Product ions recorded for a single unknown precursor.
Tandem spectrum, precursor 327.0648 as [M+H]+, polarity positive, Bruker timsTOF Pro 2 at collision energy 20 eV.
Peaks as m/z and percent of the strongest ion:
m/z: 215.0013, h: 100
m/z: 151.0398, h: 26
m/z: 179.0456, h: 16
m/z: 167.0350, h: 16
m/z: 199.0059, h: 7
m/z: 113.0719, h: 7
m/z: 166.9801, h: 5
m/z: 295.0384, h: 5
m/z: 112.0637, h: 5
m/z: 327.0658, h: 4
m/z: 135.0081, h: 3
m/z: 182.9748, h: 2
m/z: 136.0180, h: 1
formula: C13H14N2O6S
smiles: COC(=O)c1cc(S(=O)(=O)Nc2c(C)noc2C)ccc1O
name: methyl 5-[(3,5-dimethyl-1,2-oxazol-4-yl)sulfamoyl]-2-hydroxybenzoate
